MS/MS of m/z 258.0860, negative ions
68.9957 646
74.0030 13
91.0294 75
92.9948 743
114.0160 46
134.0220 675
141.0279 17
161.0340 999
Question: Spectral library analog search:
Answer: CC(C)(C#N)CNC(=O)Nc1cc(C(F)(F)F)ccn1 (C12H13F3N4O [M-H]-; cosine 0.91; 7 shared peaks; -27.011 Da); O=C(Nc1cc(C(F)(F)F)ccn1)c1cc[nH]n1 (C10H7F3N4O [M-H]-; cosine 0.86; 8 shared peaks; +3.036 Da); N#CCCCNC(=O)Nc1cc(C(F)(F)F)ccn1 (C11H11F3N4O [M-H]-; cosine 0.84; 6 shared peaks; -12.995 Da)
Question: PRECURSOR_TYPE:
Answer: [M-H]-
Question: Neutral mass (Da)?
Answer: 259.0932
Question: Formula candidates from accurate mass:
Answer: C11H12F3N3O (+0.1 ppm), C8H13F4N3O2 (-4.3 ppm), C7H19FN3O2PS (+5.1 ppm), C13H13N3O3 (-9.3 ppm); 19 CHNOPSFCl formulas within 10 ppm
Question: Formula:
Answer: C11H12F3N3O
Question: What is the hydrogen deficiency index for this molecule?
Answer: 6
Question: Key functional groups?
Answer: urea, pyridine, trifluoromethyl
Question: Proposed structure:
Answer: O=C(NCC1CC1)Nc1cc(C(F)(F)F)ccn1
Question: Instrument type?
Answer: Bruker timsTOF Pro 2
Question: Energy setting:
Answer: 60 eV
Question: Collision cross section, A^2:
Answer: 156.2
